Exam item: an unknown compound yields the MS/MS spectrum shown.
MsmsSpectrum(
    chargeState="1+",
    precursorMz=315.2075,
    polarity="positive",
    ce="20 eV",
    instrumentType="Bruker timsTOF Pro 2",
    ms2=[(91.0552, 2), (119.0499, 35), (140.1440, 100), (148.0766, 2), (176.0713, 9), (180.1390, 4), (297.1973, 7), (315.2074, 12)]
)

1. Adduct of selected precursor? [M+H]+
2. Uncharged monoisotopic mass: 314.1994
3. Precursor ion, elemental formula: C19H27N2O2+
4. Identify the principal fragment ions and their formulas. 297.1973 C19H25N2O+; 180.1390 C11H18NO+; 176.0713 C10H10NO2+; 140.1440 C9H18N+; 119.0499 C8H7O+
5. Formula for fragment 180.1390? C11H18NO+
6. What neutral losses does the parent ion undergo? H2O (water) to 297.1973
7. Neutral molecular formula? C19H26N2O2
8. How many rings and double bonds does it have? 8
9. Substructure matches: amide; benzene ring; pyrrolidine
10. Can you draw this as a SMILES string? Cc1ccccc1C(=O)NCC(=O)N1CCC2(CCC(C)C2)C1
